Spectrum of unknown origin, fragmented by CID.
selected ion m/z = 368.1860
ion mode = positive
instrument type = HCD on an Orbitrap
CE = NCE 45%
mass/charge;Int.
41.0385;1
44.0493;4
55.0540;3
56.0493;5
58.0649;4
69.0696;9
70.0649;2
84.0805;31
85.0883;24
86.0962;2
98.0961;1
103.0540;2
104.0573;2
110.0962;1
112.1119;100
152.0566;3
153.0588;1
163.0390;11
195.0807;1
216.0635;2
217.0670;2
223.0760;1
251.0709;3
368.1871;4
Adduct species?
[M+H]+
Neutral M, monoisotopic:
367.1784
Any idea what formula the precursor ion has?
C22H26NO4+
Annotate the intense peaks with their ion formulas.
163.0390 C9H7O3+, 112.1119 C7H14N+, 85.0883 C5H11N+, 84.0805 C5H10N+, 69.0696 C5H9+
Fragment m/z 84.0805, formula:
C5H10N+
Going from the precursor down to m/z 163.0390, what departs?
C13H19NO
What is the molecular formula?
C22H25NO4
Which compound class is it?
Benzene and substituted derivatives / Benzophenones
Which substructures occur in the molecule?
ester; ketone; methoxy; tertiary amine; benzene ring; piperidine
Translate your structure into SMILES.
COC(=O)c1ccccc1C(=O)c1ccc(OCCN2CCCCC2)cc1
Give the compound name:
Pitofenone
